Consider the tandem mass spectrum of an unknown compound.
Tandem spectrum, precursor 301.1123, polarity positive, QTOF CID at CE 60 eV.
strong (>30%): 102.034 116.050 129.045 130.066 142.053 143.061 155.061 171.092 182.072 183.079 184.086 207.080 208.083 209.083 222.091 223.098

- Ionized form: [M+H]+
- Determine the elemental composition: C15H16N4OS
- Contained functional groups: aniline nitrogen; benzene ring; pyrazole; pyrimidine
- SMILES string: n1c(N2CCS(=O)CC2)c2ccccc2n2nc(C)cc12
